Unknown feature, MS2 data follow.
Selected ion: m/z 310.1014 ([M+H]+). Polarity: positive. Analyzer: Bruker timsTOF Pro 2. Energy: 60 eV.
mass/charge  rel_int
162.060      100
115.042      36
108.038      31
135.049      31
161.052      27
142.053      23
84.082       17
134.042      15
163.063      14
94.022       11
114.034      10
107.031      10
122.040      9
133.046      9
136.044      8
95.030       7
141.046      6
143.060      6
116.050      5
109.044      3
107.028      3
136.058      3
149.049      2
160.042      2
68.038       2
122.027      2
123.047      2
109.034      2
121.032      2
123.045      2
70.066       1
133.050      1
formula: C14H16FN3O2S
groups: sulfonamide; benzene ring; piperidine; pyrazole; aryl fluoride
smiles: O=S(=O)(c1ccc(-n2cccn2)c(F)c1)N1CCCCC1
